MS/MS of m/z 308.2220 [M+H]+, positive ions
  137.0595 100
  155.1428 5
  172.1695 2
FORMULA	C18H29NO3
PRECURSOR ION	C18H30NO3+
CLASS	Phenols
GROUPS	amide, phenol, methoxy, benzene ring, long alkyl chain
SMILES	CCCCCCCCCC(=O)NCc1ccc(O)c(OC)c1
NAME	n-vanillyldecanamide
REPORTED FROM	Capsicum annuum
INSTRUMENT	Orbitrap ID-X
COLLISION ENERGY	20% (normalized)
